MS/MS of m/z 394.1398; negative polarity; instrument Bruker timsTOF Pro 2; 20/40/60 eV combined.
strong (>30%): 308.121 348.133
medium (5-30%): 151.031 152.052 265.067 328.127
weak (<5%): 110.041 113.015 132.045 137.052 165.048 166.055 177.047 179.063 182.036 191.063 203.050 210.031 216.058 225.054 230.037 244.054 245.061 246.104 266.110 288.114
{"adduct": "[M+HCOO]-", "formula": "C15H19F4N3O2", "precursor_ion": "C16H20F4N3O4-", "fragments": "348.133 C15H18F4N3O2-; 328.127 C15H17F3N3O2-; 308.121 C15H16F2N3O2-", "smiles": "CC(=O)Nc1ccc(F)c(NCC(=O)N(CC(F)(F)F)C(C)C)c1"}
